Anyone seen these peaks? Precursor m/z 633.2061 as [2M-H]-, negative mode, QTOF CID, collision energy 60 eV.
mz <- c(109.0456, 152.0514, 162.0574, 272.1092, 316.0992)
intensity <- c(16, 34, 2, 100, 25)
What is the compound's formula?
C17H16FNO4
Fragment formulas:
316.0992 C17H15FNO4-, 272.1092 C16H15FNO2-, 152.0514 C8H7FNO-
Proposed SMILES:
COCc1cc(NC(=O)c2cc(F)ccc2C)cc(C(=O)O)c1
Name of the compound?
3-(5-fluoro-2-methylbenzamido)-5-(methoxymethyl)benzoic acid
